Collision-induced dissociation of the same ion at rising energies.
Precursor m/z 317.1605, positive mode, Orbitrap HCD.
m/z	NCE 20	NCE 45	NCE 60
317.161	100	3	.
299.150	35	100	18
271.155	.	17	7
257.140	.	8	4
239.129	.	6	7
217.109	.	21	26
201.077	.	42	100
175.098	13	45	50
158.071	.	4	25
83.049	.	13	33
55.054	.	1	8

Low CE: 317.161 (C16H21N4O3+) most intense. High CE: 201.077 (C10H9N4O+) most intense.
ADDUCT	[M+H]+
FRAGMENTS	299.150 C16H19N4O2+, 271.155 C15H19N4O+, 217.109 C11H13N4O+, 201.077 C10H9N4O+, 175.098 C9H11N4+, 158.071 C9H8N3+, 83.049 C5H7O+
FORMULA	C16H20N4O3
SMILES	n1(C)cnnc1-c1cccc(NC(=O)CC(C)(C)CC(=O)O)c1
